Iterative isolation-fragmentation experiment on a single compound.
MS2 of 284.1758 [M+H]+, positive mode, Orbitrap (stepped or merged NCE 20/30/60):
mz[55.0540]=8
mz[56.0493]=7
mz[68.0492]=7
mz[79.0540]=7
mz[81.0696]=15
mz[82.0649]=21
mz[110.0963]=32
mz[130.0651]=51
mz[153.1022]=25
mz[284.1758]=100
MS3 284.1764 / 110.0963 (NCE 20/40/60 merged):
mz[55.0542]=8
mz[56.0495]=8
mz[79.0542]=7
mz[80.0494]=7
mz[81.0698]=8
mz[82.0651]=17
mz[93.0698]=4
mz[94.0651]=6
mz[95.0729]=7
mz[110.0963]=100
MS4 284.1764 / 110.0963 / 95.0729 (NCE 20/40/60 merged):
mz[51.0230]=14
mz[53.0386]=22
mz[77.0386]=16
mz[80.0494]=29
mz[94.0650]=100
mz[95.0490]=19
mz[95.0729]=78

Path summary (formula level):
C17H22N3O+, minus C10H10N2O gives C7H12N+, minus CH3 gives C6H9N+
FORMULA: C17H21N3O
SMILES: O=C(Cc1c[nH]c2ccccc12)NC1CN2CCC1CC2
